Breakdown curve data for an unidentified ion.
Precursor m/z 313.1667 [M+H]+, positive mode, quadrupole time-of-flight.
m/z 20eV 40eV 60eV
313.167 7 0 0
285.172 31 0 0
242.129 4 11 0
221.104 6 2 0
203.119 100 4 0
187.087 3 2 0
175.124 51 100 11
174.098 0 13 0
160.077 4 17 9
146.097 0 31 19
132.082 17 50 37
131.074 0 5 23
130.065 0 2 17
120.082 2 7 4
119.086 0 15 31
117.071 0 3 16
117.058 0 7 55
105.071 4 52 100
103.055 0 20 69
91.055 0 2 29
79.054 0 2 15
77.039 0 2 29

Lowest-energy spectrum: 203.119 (C12H15N2O+) on top. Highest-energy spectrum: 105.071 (C8H9+) on top.
1. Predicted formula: C17H20N4O2
2. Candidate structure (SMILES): Cc1ccccc1C1C(=O)NCCN1Cc1noc(C2CC2)n1
